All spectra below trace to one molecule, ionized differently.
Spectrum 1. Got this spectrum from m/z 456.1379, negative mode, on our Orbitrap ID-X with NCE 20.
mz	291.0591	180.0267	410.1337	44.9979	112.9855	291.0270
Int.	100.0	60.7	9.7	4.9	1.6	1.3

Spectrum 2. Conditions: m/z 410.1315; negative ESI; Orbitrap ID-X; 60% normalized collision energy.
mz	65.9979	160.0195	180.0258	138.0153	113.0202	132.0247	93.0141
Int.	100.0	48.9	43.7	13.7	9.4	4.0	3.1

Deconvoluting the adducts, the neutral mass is 411.1397 from 456.1379 as [M+HCOO]-; 411.1388 from 410.1315 as [M-H]-.
{"formula": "C22H19F2N3O3", "fragments": "from the [M-H]- precursor, 132.0247 C8H3FN-, 113.0202 C6H3F2-, 93.0141 C6H2F-, 65.9979 C3NO-", "smiles": "Cc1ccc(N2CC(C(=O)NCc3cc(-c4ccc(F)cc4F)on3)CC2=O)cc1"}
